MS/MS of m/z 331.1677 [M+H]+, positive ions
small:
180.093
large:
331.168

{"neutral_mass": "330.1604", "formula": "C16H19FN6O", "fragments": "180.093 C9H11FN3+", "rdbe": "10", "smiles": "c1(N2CCN(c3cc(=O)n(C)cn3)CC2)ncnc(C2CC2)c1F", "instrument": "Orbitrap ID-X", "collision_energy": "NCE 20%"}
